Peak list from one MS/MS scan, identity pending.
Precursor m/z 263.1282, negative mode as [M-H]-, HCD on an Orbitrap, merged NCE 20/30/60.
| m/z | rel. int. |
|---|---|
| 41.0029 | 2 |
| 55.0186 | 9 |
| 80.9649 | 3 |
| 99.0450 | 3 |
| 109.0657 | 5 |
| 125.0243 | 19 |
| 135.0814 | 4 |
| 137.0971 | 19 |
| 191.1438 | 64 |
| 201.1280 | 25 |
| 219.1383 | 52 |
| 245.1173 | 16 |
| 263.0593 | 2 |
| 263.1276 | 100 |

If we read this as [M-H]-, the neutral should be 263.1282 + 1.0073 = 264.1355 Da.
5 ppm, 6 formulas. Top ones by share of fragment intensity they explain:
C10H21ClN4O2 +0.7 ppm, 48%
C9H21N4O3P +1.3 ppm, 58%
C13H22F2OS -1.8 ppm, 62%
C15H20O4 -2.6 ppm, 99%
C8H17FN6O3 +3.3 ppm, 27%
m/z 219.1383: C14H19O2- (C15H20O4); unassigned (C13H22F2OS).
The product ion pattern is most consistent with C15H20O4 (mass error -2.6 ppm, RDBE 6).
Explained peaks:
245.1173 C15H17O3-, loss of water (H2O)
219.1383 C14H19O2-, loss of carbon dioxide (CO2)
201.1280 C14H17O-, loss of CH2O3
191.1438 C13H19O-, loss of C2O3
Fragment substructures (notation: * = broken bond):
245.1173 *C12CC(C)=CCCC(C)C(=O)CC1=C(C)C(=O)O2
219.1383 *C(C)=C1CC(=O)C(C)CCC=C(C)CC1(*)O
Record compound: (9E)-11a-hydroxy-3,6,10-trimethyl-6,7,8,11-tetrahydro-4H-cyclodeca[b]furan-2,5-dione [C15H20O4] CC1=CCCC(C)C(=O)CC2=C(C)C(=O)OC2(O)C1
Predicted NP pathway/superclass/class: Terpenoids; Sesquiterpenoids
